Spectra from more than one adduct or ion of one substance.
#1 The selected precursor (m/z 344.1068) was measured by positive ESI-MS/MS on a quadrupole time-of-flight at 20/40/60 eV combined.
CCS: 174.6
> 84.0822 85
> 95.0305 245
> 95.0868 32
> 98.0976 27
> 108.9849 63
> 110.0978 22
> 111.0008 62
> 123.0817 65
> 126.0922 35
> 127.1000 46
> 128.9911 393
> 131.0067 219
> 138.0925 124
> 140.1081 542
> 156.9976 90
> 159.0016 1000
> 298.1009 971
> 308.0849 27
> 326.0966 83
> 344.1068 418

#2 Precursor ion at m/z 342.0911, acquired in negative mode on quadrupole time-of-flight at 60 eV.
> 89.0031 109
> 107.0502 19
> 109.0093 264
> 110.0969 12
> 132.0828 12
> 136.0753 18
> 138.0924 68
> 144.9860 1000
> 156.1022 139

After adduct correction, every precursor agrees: 343.0995 from 344.1068 as [M+H]+, 343.0984 from 342.0911 as [M-H]-.
FORMULA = C16H19ClFNO4
FRAGMENTS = from the [M-H]- precursor, 156.1022 C8H14NO2-; 144.9860 C6H3ClFO-; 138.0924 C8H12NO-; 109.0093 C6H2FO-; 89.0031 C6HO-
SMILES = O=C(O)CCC1CCCCN1C(=O)COc1ccc(F)cc1Cl
